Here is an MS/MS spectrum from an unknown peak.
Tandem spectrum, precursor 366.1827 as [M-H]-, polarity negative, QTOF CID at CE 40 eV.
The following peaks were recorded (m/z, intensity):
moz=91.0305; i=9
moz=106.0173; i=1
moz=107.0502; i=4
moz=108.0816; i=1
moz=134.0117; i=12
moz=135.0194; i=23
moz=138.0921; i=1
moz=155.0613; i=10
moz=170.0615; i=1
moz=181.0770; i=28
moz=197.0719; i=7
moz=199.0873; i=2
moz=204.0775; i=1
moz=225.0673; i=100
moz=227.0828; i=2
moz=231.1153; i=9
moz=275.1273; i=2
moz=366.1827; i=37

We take [M-H]-, so the intact neutral weighs 366.1827 + 1.0073 = 367.1900 Da.
Against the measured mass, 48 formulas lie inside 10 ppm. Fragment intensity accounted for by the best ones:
C14H25N9OS -0.8 ppm, 100%
C21H25N3O3 +1.0 ppm, 100%
C18H26FN3O4 -2.1 ppm, 84%
C17H29F3NO2P +3.2 ppm, 87%
C16H26ClN7O +3.4 ppm, 84%
Tied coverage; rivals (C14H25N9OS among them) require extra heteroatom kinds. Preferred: C21H25N3O3, +1.0 ppm, RDBE 11.
The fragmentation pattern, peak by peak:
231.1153 C13H15N2O2-, loss of C8H9NO
225.0673 C13H9N2O2-, loss of C8H15NO
181.0770 C12H9N2-, loss of C9H15NO3
155.0613 C10H7N2-, loss of C11H17NO3
135.0194 C6H3N2O2-, loss of C15H21NO
134.0117 C6H2N2O2-, loss of C15H22NO
91.0305 C5H3N2-, loss of C16H21NO3
Assign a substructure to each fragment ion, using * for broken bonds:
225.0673 *C(=O)Nc1ccc(Oc2ccc(C)cc2)nc1
135.0194 *Oc1ccc(NC(*)=O)cn1
134.0117 *Oc1ccc(NC(*)=O)cn1
91.0305 *Nc1ccc(*)nc1
Identified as N-[6-(4-methylphenoxy)pyridin-3-yl]-3-(oxolan-3-yl)pyrrolidine-1-carboxamide (C21H25N3O3); SMILES: Cc1ccc(Oc2ccc(NC(=O)N3CCC(C4CCOC4)C3)cn2)cc1
